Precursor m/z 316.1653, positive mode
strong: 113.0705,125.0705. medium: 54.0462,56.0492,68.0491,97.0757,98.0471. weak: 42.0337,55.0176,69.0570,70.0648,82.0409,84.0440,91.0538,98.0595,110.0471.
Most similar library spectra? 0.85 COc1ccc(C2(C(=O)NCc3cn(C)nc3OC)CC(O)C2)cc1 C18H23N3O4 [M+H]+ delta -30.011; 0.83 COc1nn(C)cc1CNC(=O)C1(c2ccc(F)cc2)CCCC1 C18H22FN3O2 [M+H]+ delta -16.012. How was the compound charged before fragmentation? [M+H]+. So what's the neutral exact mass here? 315.1583. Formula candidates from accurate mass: C17H21N3O3 (-0.9 ppm), C10H21N9OS (-3.0 ppm), C10H27ClN5O2P (-3.4 ppm), C10H18FN9O2 (+4.0 ppm); 17 CHNOPSFCl formulas within 5 ppm. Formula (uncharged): C17H21N3O3. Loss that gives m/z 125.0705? C11H13NO2. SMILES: c1ccccc1C1(C(=O)NCc2cn(C)nc2OC)CC(O)C1. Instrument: Orbitrap ID-X. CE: NCE 60%.
